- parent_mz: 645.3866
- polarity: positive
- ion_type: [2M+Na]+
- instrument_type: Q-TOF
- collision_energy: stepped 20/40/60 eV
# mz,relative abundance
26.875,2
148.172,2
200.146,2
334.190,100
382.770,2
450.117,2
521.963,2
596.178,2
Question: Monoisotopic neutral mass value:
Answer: 311.1998
Question: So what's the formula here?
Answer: C19H25N3O
Question: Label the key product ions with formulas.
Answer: 334.190 C19H25N3NaO+
